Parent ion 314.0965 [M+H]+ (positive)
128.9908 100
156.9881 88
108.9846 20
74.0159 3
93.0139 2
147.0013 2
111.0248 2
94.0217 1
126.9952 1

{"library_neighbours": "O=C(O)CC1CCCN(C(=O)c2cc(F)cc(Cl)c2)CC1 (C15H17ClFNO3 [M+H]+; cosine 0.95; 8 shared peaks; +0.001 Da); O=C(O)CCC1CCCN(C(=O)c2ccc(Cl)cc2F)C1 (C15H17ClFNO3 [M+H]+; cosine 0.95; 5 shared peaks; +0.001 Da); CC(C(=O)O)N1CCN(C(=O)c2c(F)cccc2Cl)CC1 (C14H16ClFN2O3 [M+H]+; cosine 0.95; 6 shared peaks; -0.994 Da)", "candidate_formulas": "C16H15N3O2S (+2.3 ppm), C21H12FNO (-3.4 ppm), C15H17ClFNO3 (+3.6 ppm); 52 CHNOPSFCl formulas within 10 ppm", "formula": "C15H17ClFNO3", "precursor_ion": "C15H18ClFNO3+", "fragments": "128.9908 C6H3ClF+", "groups": "carboxylic acid, amide, benzene ring, piperidine, aryl fluoride, aryl chloride", "smiles": "O=C(O)CCC1CCCN(C(=O)c2cc(Cl)ccc2F)C1", "instrument": "Bruker timsTOF Pro 2", "collision_energy": "60 eV"}
